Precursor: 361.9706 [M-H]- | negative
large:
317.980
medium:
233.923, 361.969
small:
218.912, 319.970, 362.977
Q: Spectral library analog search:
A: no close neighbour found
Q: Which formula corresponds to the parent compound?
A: C12H14BrNO5S
Q: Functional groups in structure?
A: carboxylic acid; methoxy; sulfonamide; benzene ring; pyrrolidine; aryl bromide
Q: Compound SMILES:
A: c1ccc(S(=O)(=O)N2CCC(OC)(C(=O)O)C2)cc1Br
Q: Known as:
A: 1-(3-bromobenzenesulfonyl)-3-methoxypyrrolidine-3-carboxylic acid
Q: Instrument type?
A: Bruker timsTOF Pro 2
Q: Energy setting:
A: 20 eV
Q: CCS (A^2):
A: 187.4
